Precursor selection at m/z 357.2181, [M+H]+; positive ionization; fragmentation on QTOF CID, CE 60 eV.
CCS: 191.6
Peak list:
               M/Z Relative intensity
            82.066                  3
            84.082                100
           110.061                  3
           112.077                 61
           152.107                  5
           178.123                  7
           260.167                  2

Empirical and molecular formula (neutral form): C21H28N2O3. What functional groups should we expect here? amide; benzene ring; piperidine. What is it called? 1-cyclopropanecarbonyl-3-(4-phenoxypiperidine-1-carbonyl)piperidine. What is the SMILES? O=C(C1CCCN(C(=O)C2CC2)C1)N1CCC(Oc2ccccc2)CC1.
